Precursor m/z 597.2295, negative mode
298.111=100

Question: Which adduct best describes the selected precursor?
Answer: [2M-H]-
Question: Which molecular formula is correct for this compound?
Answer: C15H14FN5O
Question: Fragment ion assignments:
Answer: 298.111 C15H13FN5O-
Question: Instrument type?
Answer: Bruker timsTOF Pro 2
Question: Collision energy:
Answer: 20 eV
Question: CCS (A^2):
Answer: 267.8
